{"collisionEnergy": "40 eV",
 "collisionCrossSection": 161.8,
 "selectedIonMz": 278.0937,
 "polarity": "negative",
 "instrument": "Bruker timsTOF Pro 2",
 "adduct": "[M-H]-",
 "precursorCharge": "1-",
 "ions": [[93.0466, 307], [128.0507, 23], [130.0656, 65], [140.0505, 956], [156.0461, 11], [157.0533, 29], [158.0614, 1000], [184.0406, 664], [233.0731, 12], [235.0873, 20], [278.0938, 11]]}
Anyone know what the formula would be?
C16H13N3O2
Predicted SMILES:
Cc1c(C(=O)Nc2ccncc2)c(O)nc2ccccc12
